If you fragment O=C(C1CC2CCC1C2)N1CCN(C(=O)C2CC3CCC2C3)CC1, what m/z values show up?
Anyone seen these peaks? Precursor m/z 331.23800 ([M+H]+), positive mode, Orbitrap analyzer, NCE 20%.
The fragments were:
s [over 30%]: [209.16489 [C12H21N2O+] 331.23801 [C20H31N2O2+]]
m [5 to 30%]: [95.08559 [C7H11+] 123.08047 [C8H11O+]]
